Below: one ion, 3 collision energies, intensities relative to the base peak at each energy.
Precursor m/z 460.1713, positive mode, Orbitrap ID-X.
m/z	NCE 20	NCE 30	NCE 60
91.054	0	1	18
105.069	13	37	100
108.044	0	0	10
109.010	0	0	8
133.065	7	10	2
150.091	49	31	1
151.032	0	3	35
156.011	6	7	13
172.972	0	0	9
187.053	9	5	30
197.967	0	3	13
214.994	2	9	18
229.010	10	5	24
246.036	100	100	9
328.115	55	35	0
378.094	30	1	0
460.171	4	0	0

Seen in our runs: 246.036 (C8H12N3O2S2+) tops the low-energy scan, 105.069 (C8H9+) tops the high-energy scan.
State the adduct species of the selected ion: [M+H]+. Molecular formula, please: C23H29N3O3S2. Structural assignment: CN(C1CCCCC1)S(=O)(=O)c1ccc(NC(=S)NC(=O)CCc2ccccc2)cc1.
